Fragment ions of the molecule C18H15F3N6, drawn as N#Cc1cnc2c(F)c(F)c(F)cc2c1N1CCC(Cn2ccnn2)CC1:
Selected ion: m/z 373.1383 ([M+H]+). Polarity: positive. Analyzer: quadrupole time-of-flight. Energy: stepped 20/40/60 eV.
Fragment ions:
373.139(1.000) [C18H16F3N6+], 304.106(0.573) [C16H13F3N3+], 236.044(0.373) [C11H5F3N3+], 222.040(0.335) [C11H5F3N2+], 250.059(0.293) [C12H7F3N3+]
249.055(0.208), 208.025(0.187) [C10H3F3N2+], 262.060(0.170) [C13H7F3N3+], 287.078(0.137) [C16H10F3N2+], 235.046(0.129)
248.045(0.118) [C12H5F3N3+], 276.075(0.107) [C14H9F3N3+]
Collision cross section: 176.6
